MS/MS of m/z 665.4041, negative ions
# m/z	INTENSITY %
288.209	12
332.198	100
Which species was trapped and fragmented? [2M-H]-
Neutral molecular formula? C18H27N3O3
Write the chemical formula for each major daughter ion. 332.198 C18H26N3O3-; 288.209 C17H26N3O-
Assigned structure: Cc1nc(C(C)(C)C)nc(N2CC3COCCC3(C(=O)O)C2)c1C
Which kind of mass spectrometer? Bruker timsTOF Pro 2
Energy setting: 40 eV
CCS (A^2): 267.7
